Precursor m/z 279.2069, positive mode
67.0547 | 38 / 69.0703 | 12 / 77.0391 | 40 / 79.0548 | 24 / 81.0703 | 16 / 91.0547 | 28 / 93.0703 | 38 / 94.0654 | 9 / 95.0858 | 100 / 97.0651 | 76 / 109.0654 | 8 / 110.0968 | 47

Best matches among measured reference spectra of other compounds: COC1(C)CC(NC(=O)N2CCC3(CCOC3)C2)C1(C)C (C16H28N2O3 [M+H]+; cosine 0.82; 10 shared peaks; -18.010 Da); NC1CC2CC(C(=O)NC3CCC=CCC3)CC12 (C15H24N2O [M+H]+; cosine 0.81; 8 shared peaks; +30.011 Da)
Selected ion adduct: [M+H]+
Candidate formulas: C16H26N2O2 (+0.7 ppm), C14H31O3P (-5.2 ppm), C15H31ClO2 (-5.9 ppm), C9H23FN8O (+6.2 ppm); 8 CHNOPSFCl formulas within 10 ppm
State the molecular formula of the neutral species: C16H26N2O2
Which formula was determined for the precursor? C16H27N2O2+
SMILES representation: C1(C)OC(C)C(C)C1C(=O)NCC1(C#N)CCCCC1
Instrument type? Bruker timsTOF Pro 2
CE: 60 eV
CCS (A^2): 169.7
